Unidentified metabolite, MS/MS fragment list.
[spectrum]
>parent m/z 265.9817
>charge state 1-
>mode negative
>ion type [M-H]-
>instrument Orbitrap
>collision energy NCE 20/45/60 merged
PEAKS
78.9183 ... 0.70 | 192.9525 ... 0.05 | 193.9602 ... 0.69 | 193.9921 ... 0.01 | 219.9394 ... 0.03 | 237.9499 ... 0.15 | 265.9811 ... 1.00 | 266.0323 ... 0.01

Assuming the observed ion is [M-H]-, M is 265.9817 + 1.0073 = 266.9890 Da.
Allowing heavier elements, C11H10BrNO2 fits at -1.9 ppm (RDBE 7).
The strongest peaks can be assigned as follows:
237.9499 C9H5BrNO2-, loss of ethylene (C2H4)
219.9394 C9H3BrNO-, loss of ethanol (C2H6O)
193.9602 C8H5BrN-, loss of C3H4O2
192.9525 C8H4BrN-, loss of C3H5O2
78.9183 Br-, loss of C11H9NO2; bromide
To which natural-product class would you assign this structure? Alkaloids; Tryptophan alkaloids
The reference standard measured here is ethyl 6-bromo-1H-indole-3-carboxylate, C11H10BrNO2, CCOC(=O)c1c[nH]c2cc(Br)ccc12.
